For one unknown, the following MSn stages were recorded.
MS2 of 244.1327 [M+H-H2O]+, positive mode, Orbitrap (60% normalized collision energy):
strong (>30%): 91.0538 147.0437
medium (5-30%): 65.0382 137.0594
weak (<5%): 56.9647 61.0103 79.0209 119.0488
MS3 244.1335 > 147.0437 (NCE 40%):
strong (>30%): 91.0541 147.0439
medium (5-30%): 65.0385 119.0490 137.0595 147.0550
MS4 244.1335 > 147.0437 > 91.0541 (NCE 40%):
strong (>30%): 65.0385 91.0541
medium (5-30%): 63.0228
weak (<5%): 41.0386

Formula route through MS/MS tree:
C15H18NO2+ -(C6H11N)-> C9H7O2+ -(C2O2)-> C7H7+
Question: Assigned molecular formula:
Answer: C15H19NO3
Question: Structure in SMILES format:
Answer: CC1(O)CCCN(C(=O)c2ccc3c(c2)CCO3)C1
